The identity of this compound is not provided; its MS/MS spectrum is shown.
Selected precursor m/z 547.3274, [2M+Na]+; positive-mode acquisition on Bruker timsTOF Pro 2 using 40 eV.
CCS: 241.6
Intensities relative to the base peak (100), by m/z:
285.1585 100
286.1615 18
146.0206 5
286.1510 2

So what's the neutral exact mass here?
262.1681
Ion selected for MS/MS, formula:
C30H44N4NaO4+
MS2 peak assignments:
285.1585 C15H22N2NaO2+
m/z 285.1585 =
C15H22N2NaO2+
Give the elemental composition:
C15H22N2O2
Unsaturation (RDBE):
6
Detected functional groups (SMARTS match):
amide, alcohol, pyridine
Structure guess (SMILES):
CC(CO)(NC(=O)c1ccccn1)C1CCCCC1
